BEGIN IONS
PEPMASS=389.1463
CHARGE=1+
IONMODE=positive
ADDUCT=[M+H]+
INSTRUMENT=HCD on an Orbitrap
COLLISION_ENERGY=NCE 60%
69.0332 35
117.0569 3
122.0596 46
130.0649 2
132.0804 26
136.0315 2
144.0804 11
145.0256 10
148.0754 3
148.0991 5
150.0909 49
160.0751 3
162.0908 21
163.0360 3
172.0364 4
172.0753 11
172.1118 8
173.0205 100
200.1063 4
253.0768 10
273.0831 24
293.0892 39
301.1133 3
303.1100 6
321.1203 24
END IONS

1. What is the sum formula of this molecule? C21H19F3N2O2
2. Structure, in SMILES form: O=C(Nc1ccc2c(c1)N(C(=O)C1CC1)CCC2)c1ccc(C(F)(F)F)cc1
